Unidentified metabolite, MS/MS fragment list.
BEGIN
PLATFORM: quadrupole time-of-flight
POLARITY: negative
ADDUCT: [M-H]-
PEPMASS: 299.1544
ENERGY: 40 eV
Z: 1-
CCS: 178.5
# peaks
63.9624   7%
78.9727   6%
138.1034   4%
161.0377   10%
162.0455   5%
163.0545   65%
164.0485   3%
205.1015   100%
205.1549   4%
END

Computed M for [M-H]-: 299.1544 + 1.0073 = 300.1617
A 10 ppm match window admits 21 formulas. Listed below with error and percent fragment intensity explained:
C11H26FN2O4P +0.8 ppm, 94%
C13H24N4O2S -1.1 ppm, 98%
C11H18F2N8 -1.9 ppm, 92%
C10H25FN4O3S -4.9 ppm, 91%
C11H26FN2O4P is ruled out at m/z 63.9624, a fragment that C13H24N4O2S explains as O2S-.
Selected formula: C13H24N4O2S (error -1.1 ppm, RDBE 4).
Working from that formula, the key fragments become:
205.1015 C8H17N2O2S-, loss of C5H6N2
163.0545 C5H11N2O2S-, loss of C8H12N2
162.0455 C5H10N2O2S-, loss of C8H13N2
161.0377 C5H9N2O2S-, loss of C8H14N2
138.1034 C7H12N3-, loss of C6H11NO2S
78.9727 HNO2S-, loss of C13H22N3
63.9624 O2S-, loss of C13H23N4
Bond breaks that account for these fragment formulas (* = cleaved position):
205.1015 *N1CCC(NS(=O)(=O)CCC)CC1
163.0545 *N1CCC(NS(*)(=O)=O)CC1
162.0455 *N1CCC(NS(*)(=O)=O)CC1
161.0377 *N1CCC(NS(*)(=O)=O)CC1
Hence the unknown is CCCS(=O)(=O)NC1CCN(Cc2c[nH]nc2C)CC1, corresponding to C13H24N4O2S.
